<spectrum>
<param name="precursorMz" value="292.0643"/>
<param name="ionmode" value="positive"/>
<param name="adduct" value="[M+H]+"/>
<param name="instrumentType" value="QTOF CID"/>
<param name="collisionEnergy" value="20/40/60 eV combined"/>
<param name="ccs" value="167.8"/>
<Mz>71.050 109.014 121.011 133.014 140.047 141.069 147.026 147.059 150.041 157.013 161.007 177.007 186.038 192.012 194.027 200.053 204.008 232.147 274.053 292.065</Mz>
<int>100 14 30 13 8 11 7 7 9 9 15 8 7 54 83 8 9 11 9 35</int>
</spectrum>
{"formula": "C14H13NO4S", "smiles": "O=C(O)c1cc2cc(NC(=O)C3CCCO3)ccc2s1"}
